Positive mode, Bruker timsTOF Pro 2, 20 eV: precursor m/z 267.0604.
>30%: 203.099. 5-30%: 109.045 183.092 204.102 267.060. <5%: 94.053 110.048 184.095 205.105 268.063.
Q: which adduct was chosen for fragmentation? [M+H]+
So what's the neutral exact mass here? 266.0525
The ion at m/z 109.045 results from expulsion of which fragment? C5H6N2O2S
Which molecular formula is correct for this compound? C12H11FN2O2S
What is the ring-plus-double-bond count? 8
What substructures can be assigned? sulfonamide; benzene ring; pyridine; aryl fluoride
Deduced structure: O=S(=O)(Cc1ccc(F)cc1)Nc1cccnc1
Compound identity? 1-(4-fluorophenyl)-N-(pyridin-3-yl)methanesulfonamide
